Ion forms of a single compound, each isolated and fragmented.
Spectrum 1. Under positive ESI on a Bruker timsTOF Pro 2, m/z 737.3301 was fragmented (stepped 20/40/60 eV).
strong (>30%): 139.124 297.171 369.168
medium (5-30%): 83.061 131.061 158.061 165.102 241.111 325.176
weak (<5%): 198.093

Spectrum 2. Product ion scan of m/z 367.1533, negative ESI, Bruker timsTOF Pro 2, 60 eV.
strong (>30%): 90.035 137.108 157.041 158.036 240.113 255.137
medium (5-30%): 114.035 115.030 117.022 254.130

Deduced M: 368.1614 from 737.3301 as [2M+H]+, 368.1606 from 367.1533 as [M-H]-.
FORMULA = C18H20N6O3
FRAGMENTS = from the [2M+H]+ precursor, 369.168 C18H21N6O3+, 165.102 C9H13N2O+, 139.124 C8H15N2+, 131.061 C8H7N2+, 83.061 C4H7N2+
SMILES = Cn1nc(C(C)(C)C)cc1C(=O)Nc1cccc(-n2cc(C(=O)O)nn2)c1
